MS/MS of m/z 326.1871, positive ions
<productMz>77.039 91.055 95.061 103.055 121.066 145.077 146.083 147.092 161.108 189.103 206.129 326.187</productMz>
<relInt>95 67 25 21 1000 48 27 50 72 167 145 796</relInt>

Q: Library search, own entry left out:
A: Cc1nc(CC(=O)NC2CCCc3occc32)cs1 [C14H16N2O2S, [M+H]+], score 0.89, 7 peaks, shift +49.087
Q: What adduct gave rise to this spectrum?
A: [M+H]+
Q: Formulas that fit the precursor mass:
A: C19H23N3O2 (+2.4 ppm), C11H28ClN7S (-5.3 ppm), C14H29FNO4P (-6.1 ppm), C14H23F4N3O (+6.5 ppm), C12H28FN5S2 (+8.6 ppm); 28 CHNOPSFCl formulas within 10 ppm
Q: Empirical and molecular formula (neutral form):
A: C19H23N3O2
Q: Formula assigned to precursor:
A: C19H24N3O2+
Q: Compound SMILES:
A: c1cnn(C)c1C12CCC(C1)C2C(=O)NCc1ccc(O)c(C)c1
Q: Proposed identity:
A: N-[(4-hydroxy-3-methylphenyl)methyl]-1-(1-methyl-1H-pyrazol-5-yl)bicyclo[2.1.1]hexane-5-carboxamide
Q: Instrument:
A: Bruker timsTOF Pro 2
Q: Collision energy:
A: stepped 20/40/60 eV
Q: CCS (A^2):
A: 187.1
